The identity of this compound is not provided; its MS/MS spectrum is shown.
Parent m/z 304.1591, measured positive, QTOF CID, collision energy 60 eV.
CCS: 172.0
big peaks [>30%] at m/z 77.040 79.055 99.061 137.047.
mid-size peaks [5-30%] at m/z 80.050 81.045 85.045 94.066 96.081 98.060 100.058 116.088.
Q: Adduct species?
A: [M+H]+
Q: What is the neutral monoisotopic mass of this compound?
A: 303.1507
Q: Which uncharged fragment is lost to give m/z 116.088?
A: C6H9FN4O2
Q: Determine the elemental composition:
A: C12H19F2N5O2
Q: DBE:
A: 5
Q: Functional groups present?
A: methoxy; urea; piperidine
Q: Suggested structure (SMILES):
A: COCc1nnc(CNC(=O)N2CCC(F)(F)C(C)C2)[nH]1
